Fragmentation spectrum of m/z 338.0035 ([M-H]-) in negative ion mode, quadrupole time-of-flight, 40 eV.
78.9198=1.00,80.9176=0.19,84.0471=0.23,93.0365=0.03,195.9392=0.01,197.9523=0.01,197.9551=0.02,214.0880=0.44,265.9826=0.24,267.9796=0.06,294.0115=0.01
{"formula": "C14H14BrNO4", "precursor_ion": "C14H13BrNO4-", "fragments": "265.9826 C11H9BrNO2-, 214.0880 C13H12NO2-, 93.0365 C6H5O-, 84.0471 C4H6NO-, 78.9198 Br-", "groups": "carboxylic acid; amide; benzene ring; aryl bromide", "smiles": "O=C(O)C1(C(=O)NC2CCOc3c(Br)cccc32)CC1"}
